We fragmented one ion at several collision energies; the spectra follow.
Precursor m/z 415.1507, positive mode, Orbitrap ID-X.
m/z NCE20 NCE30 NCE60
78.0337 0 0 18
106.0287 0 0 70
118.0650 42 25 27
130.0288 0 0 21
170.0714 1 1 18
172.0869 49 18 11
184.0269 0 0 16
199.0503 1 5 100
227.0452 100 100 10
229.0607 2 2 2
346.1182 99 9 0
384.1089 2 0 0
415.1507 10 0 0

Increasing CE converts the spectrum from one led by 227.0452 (C12H7N2O3+) to one led by 199.0503 (C11H7N2O2+).
1. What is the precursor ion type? [M+H]+
2. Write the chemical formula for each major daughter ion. 346.1182 C20H16N3O3+, 227.0452 C12H7N2O3+, 199.0503 C11H7N2O2+, 184.0269 C10H4N2O2+, 172.0869 C10H10N3+, 170.0714 C10H8N3+, 130.0288 C8H4NO+, 118.0650 C8H8N+
3. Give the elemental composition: C22H18N6O3
4. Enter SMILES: Cc1noc2nc(-c3ccco3)cc(C(=O)NCc3ccccc3Cn3cncn3)c12
